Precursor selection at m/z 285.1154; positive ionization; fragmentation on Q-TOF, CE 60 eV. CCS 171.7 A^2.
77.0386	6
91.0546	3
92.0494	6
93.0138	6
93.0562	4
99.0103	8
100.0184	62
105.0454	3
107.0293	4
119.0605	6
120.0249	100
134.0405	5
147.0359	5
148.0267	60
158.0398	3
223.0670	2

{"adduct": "[M+H]+", "candidate_formulas": "C12H14F2N4O2 (-1.3 ppm), C9H21ClN4O2S (+2.6 ppm), C15H13FN4O (+2.8 ppm), C7H17FN6O3S (+5.1 ppm), C18H12N4 (+6.8 ppm); 31 CHNOPSFCl formulas within 10 ppm", "formula": "C15H13FN4O", "fragments": "147.0359 C8H4FN2+; 120.0249 C7H3FN+; 119.0605 C7H7N2+; 107.0293 C7H4F+; 100.0184 C7H2N+; 93.0138 C6H2F+; 92.0494 C6H6N+; 77.0386 C6H5+", "rdbe": "11", "smiles": "Cc1c(C2CC2)n[nH]c1NC(=O)c1ccc(F)c(C#N)c1", "name": "3-cyano-N-(3-cyclopropyl-4-methyl-1H-pyrazol-5-yl)-4-fluorobenzamide"}
